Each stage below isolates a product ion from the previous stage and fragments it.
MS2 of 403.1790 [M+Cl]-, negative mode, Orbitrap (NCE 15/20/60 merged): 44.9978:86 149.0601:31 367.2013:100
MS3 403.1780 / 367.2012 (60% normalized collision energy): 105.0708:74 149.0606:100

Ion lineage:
C22H28ClN2O3-, minus ClH gives C22H27N2O3-
FORMULA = C22H28N2O3
CLASS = Benzoic acids and derivatives
NAME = Methoxyfenozide
SMILES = C(C)(C)(C)N(NC(=O)c1cccc(OC)c1C)C(=O)c1cc(C)cc(C)c1
